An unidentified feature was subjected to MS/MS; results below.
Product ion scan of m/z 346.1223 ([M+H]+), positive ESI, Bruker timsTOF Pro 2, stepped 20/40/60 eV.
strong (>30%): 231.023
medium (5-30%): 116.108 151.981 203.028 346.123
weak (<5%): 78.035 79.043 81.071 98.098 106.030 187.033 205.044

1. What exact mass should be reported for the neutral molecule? 345.1147
2. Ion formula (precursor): C17H20N3O3S+
3. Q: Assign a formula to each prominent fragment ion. 231.023 C11H7N2O2S+; 203.028 C10H7N2OS+; 116.108 C6H14NO+
4. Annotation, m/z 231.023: C11H7N2O2S+
5. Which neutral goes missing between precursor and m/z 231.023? C6H13NO
6. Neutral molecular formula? C17H19N3O3S
7. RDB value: 10
8. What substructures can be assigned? amide, alcohol, pyridine, thiophene
9. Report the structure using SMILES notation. O=C(Nc1ccsc1C(=O)NC1CCCCC1O)c1ccncc1
10. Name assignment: N-(2-{[(1S,2S)-2-hydroxycyclohexyl]carbamoyl}thiophen-3-yl)pyridine-4-carboxamide
